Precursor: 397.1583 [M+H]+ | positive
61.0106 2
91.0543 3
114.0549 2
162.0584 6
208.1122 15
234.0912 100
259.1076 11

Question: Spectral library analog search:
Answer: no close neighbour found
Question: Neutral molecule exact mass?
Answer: 396.1508
Question: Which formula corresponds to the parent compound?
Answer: C22H24N2O3S
Question: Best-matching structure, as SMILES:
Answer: COC(=O)C(CCSC)NC(=O)c1cc2ccccc2n1Cc1ccccc1
Question: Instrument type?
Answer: Orbitrap ID-X
Question: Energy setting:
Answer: NCE 20
